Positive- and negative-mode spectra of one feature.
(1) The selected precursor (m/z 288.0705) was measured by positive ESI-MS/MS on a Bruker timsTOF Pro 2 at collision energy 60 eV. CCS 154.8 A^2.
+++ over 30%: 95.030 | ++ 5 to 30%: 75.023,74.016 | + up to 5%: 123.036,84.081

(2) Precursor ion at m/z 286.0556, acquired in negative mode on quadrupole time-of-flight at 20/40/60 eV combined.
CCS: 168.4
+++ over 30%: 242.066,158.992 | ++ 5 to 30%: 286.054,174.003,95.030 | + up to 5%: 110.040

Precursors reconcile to 287.0632 from 288.0705 as [M+H]+, 287.0629 from 286.0556 as [M-H]-.
formula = C12H14FNO4S
fragments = from the [M+H]+ precursor, 123.036 C3H9NO2S+, 95.030 C6H4F+, 84.081 C5H10N+, 75.023 C6H3+
smiles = O=C(O)C1CCCN(S(=O)(=O)c2ccc(F)cc2)C1
